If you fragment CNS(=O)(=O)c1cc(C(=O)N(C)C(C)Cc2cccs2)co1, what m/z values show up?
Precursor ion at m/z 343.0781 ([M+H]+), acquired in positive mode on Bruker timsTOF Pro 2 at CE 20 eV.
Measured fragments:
{"peak_list": [[97.011, 13, "C5H5S+"], [125.043, 100, "C7H9S+"], [188.002, 28, "C6H6NO4S+"], [219.044, 48, "C7H11N2O4S+"], [245.060, 41, "C9H13N2O4S+"], [343.080, 6, "C14H19N2O4S2+"]]}
